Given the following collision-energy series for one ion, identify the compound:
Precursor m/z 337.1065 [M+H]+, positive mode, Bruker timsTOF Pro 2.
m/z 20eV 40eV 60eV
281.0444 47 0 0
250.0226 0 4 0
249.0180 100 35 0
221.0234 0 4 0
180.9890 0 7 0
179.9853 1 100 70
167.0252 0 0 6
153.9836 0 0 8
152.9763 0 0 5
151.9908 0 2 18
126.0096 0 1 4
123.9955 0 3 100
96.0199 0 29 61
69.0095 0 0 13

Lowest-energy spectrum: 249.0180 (C10H6ClN4O2+) on top. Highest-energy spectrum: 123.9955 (C6H3ClN+) on top.
1. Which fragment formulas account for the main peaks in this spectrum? 281.0444 C11H10ClN4O3+; 249.0180 C10H6ClN4O2+; 179.9853 C8H3ClNO2+; 151.9908 C7H3ClNO+; 123.9955 C6H3ClN+; 96.0199 C3H2N3O+
2. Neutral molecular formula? C15H17ClN4O3
3. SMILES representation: COC(=O)c1cc(NC(=O)c2ncn(C(C)(C)C)n2)ccc1Cl
